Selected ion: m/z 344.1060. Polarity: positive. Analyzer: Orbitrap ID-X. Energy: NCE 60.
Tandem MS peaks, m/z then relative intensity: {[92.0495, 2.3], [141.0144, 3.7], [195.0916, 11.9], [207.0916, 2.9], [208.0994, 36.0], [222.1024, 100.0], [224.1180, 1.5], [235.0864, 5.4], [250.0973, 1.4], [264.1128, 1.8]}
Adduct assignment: [M+H]+
Neutral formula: C17H17N3O3S
Major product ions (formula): 235.0864 C15H11N2O+, 222.1024 C14H12N3+, 195.0916 C13H11N2+
How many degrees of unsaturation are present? 11
Q: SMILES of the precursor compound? c1cc(CNC(=O)CS(C)(=O)=O)ccc1-n1cnc2ccccc21
